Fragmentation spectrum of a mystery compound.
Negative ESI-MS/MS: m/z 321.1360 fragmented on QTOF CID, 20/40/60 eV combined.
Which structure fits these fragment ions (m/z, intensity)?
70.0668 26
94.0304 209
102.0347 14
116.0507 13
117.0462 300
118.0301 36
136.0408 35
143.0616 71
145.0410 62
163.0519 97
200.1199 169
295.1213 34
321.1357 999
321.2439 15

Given [M-H]-, one obtains M = 321.1360 + 1.0073 = 322.1433 Da.
Mass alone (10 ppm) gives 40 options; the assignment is C18H18N4O2, error +0.9 ppm, RDBE 12.
Working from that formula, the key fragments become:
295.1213 C16H15N4O2-, loss of acetylene (C2H2)
200.1199 C12H14N3-, loss of C6H3NO2
163.0519 C8H7N2O2-, loss of C10H10N2
145.0410 C8H5N2O-, loss of C10H12N2O
143.0616 C9H7N2-, loss of C9H10N2O2
136.0408 C7H6NO2-, loss of C11H11N3
118.0301 C7H4NO-, loss of C11H13N3O
117.0462 C7H5N2-, loss of C11H12N2O2
94.0304 C5H4NO-, loss of C13H13N3O
Formula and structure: C18H18N4O2; N#Cc1ccccc1N1CCCN(C(=O)c2cccnc2O)CC1
